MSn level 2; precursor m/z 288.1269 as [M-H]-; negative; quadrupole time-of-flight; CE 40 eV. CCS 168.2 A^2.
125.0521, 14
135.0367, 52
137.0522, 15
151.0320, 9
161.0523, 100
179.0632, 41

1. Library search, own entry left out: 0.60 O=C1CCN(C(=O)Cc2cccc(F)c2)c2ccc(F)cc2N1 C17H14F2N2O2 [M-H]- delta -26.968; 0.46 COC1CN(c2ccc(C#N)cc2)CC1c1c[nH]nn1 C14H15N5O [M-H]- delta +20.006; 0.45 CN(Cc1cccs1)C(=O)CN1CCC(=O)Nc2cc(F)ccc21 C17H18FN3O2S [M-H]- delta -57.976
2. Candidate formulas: C14H16FN5O (+1.0 ppm), C16H20ClN3 (-1.4 ppm), C9H19N7O2S (+7.2 ppm); 22 CHNOPSFCl formulas within 10 ppm
3. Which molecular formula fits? C14H16FN5O
4. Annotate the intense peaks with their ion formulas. 179.0632 C9H8FN2O-, 161.0523 C9H6FN2-, 135.0367 C7H4FN2-
5. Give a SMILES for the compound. CCc1nc(CN2CCC(=O)Nc3cc(F)ccc32)n[nH]1
